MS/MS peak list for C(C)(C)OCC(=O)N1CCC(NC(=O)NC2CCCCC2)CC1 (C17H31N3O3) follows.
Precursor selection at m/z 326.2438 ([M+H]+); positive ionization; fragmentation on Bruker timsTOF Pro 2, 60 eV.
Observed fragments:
LARGE (>30%):
84.081 [C5H10N+]
MEDIUM (5-30%):
82.065 [C5H8N+]	83.086 [C6H11+]	88.039 [C3H6NO2+]	96.081 [C6H10N+]	142.087 [C7H12NO2+]
SMALL (<5%):
127.087 [C6H11N2O+]
CCS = 184.2
